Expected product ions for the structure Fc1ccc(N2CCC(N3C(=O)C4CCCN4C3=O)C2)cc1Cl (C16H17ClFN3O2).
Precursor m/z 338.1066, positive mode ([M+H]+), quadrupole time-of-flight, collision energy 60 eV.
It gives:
128.9907:71[C6H3ClF+] 135.0488:38[C8H6FN+] 148.0565:23[C9H7FN+] 156.0017:100[C7H4ClFN+] 156.9993:27 158.0176:45[C7H6ClFN+] 161.0645:20[C10H8FN+] 162.0719:21[C10H9FN+] 163.0791:12[C10H10FN+] 182.0175:12[C9H6ClFN+] 196.0333:24[C10H8ClFN+] 198.0489:42[C10H10ClFN+]
CCS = 177.0
